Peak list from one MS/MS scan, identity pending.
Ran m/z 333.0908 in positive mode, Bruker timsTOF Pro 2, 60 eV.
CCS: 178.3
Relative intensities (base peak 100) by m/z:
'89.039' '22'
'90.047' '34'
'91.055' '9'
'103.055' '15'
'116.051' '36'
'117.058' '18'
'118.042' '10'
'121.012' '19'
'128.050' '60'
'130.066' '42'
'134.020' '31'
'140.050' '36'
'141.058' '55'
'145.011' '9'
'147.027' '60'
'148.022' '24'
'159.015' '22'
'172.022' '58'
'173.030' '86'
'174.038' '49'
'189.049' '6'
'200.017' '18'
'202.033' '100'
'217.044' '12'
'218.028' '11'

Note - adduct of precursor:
[M+H]+
Top-ranked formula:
C16H16N2O4S
Predicted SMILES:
O=C(O)c1csc(-c2cccc(CNC(=O)C3CCCO3)c2)n1
